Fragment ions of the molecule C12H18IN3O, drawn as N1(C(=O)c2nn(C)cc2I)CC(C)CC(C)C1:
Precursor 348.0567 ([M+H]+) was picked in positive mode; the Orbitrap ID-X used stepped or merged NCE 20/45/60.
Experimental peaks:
+++ (>30%): 234.9363 [C5H4IN2O+]	348.0566 [C12H19IN3O+] | ++ (5-30%): 80.0365 [C4H4N2+]	108.0315 [C5H4N2O+]	162.0773 | + (<5%): 198.9866	202.1087
